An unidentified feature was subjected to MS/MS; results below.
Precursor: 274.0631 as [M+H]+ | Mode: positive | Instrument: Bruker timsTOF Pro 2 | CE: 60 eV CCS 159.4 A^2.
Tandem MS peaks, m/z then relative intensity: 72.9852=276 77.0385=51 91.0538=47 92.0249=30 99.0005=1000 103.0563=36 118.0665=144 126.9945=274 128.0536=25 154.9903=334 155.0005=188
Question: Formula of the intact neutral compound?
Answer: C15H12ClNO2
Question: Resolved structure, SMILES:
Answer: O=C(c1ccc(O)c(Cl)c1)N1CCc2ccccc21
